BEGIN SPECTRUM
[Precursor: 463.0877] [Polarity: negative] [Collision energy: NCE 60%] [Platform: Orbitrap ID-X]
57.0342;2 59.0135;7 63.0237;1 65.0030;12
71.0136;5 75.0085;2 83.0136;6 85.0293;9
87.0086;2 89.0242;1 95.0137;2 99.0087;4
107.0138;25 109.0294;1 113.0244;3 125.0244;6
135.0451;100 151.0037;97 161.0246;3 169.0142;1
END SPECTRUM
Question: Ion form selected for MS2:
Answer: [M-H]-
Question: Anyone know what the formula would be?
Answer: C21H20O12
Question: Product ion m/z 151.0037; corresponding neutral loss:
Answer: C14H16O8
Question: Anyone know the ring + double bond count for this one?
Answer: 12
Question: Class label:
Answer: Phenylpropanoids and polyketides > Flavonoids > Flavonoid glycosides
Question: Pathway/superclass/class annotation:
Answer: Shikimates and Phenylpropanoids / Flavonoids
Question: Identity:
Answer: Eriodictyol 7-O-glucuronide
Question: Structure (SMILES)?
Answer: O=C1CC(c2ccc(O)c(O)c2)Oc2cc(OC3OC(C(=O)O)C(O)C(O)C3O)cc(O)c21
Question: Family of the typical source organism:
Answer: Asteraceae
